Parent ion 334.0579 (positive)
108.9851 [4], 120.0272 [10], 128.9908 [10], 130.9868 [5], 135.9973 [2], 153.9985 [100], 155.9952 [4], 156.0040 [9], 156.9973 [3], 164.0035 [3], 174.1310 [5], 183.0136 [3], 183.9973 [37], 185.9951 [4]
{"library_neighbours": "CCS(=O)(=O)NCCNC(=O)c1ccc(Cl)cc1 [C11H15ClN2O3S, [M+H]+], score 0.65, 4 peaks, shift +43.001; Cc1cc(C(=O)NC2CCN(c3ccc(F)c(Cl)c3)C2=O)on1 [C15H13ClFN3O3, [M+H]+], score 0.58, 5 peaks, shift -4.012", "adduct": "[M+H]+", "formula": "C13H11ClF3N3O2", "smiles": "Cc1nc(C(NC(=O)C(C)(F)F)c2ccc(Cl)c(F)c2)no1", "instrument": "Bruker timsTOF Pro 2", "collision_energy": "60 eV"}
